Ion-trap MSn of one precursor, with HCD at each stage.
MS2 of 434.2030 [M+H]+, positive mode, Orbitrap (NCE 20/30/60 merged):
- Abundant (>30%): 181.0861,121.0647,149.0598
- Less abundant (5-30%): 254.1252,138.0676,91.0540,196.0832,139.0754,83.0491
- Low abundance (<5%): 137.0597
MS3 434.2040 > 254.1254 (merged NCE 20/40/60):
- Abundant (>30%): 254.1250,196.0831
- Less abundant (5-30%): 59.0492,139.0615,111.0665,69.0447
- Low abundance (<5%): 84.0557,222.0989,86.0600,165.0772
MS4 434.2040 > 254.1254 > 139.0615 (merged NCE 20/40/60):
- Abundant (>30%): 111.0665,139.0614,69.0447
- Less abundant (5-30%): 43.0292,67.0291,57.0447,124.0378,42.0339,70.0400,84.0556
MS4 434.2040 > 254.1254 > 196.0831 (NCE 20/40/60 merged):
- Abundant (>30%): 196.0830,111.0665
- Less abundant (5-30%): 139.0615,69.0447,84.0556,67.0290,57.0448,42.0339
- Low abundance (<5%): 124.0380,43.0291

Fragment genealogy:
C20H28N5O6+ -(C10H12O3)-> C10H16N5O3+ -(C3H6O)-> C7H10N5O2+
Question: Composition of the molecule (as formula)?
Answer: C20H27N5O6
Question: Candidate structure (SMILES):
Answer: COCCn1c(NC(CO)c2ccc(OC)c(OC)c2)nc2c1c(=O)n(C)c(=O)n2C
Question: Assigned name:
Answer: Sdz mks 492
